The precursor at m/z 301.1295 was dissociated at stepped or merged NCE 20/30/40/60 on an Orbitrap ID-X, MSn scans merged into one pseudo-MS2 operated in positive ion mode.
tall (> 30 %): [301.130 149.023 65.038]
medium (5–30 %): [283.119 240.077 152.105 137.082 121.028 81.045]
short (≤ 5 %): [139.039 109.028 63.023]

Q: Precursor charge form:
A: [M+H]+
Q: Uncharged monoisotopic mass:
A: 300.1222
Q: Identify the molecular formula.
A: C15H16N4O3
Q: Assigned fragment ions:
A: 283.119 C15H15N4O2+; 149.023 C8H5O3+; 65.038 C5H5+
Q: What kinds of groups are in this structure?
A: amide; benzene ring; pyrimidine
Q: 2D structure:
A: CN(C)c1nccc(CNC(=O)c2ccc3c(c2)OCO3)n1
